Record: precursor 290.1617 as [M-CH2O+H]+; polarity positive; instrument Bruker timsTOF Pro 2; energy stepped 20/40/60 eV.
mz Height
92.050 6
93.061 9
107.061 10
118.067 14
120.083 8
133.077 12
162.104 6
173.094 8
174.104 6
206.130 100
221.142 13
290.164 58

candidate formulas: C15H21N5O3 (+1.7 ppm), C13H23F2N5S (+2.4 ppm), C14H26ClN3O3 (-4.0 ppm), C14H25NO7 (+5.9 ppm); 20 CHNOPSFCl formulas within 10 ppm
formula: C15H21N5O3
fragments: 206.130 C11H16N3O+; 174.104 C10H12N3+; 162.104 C9H12N3+; 107.061 C6H7N2+; 92.050 C6H6N+
smiles: COCc1nc(C)cc(N2CC(OC)CC2c2nc(C)no2)n1
